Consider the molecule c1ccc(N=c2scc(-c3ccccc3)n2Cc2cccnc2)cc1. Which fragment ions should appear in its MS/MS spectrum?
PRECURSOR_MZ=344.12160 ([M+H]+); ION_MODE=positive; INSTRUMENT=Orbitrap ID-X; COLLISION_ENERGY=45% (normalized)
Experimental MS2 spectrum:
**Tall (30-100%)** 252.07171 [C15H12N2S+], 251.06391 [C15H11N2S+]
**Medium (5-30%)** 92.04929 [C6H6N+], 149.02929, 344.12161 [C21H18N3S+], 195.09165
**Short (0-5%)** 150.02440, 93.05715 [C6H7N+], 150.03726, 135.02625, 104.04947
